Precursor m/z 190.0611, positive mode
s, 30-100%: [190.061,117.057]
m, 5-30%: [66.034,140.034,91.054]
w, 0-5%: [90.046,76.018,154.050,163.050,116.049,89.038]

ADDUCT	[M+H]+
CANDIDATE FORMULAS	C9H7N3O2 (0.0 ppm), C6H11ClF3N (+3.2 ppm), C4H10F3N3S (-4.9 ppm)
FORMULA	C9H7N3O2
PRECURSOR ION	C9H8N3O2+
FRAGMENTS	76.018 C5H2N+
INSTRUMENT	Orbitrap ID-X
COLLISION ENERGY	stepped or merged NCE 20/45/60
